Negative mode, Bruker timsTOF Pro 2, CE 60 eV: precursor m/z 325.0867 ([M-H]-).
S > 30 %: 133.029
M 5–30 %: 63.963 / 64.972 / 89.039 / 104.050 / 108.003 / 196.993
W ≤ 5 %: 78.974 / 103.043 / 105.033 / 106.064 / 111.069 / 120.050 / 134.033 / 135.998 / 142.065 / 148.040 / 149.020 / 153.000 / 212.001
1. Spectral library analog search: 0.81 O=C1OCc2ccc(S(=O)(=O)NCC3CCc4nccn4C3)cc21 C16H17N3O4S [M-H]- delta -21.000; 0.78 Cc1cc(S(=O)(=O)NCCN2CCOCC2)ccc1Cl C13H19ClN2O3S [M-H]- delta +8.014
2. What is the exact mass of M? 326.0936
3. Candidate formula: C14H18N2O5S
4. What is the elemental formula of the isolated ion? C14H17N2O5S-
5. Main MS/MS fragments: 133.029 C8H5O2-; 108.003 C6H4S-; 89.039 C7H5-; 64.972 HO2S-; 63.963 O2S-
6. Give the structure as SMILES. CN1CCOC(CNS(=O)(=O)c2ccc3c(c2)C(=O)OC3)C1
